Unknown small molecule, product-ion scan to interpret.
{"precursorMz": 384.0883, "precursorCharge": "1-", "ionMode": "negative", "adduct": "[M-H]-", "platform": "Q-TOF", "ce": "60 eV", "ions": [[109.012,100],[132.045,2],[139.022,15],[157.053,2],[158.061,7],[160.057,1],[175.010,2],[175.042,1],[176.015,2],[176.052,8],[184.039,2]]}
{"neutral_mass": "385.0959", "precursor_ion": "C18H17F3NO3S-", "fragments": "176.052 C10H7FNO-; 158.061 C10H8NO-; 139.022 C7H7OS-; 109.012 C6H5S-", "formula": "C18H18F3NO3S", "rdbe": "9", "groups": "amide; benzene ring; thiophene; trifluoromethyl", "smiles": "Cc1ccc(CNC(=O)c2cc3c(s2)CCOC3)c(OCC(F)(F)F)c1"}
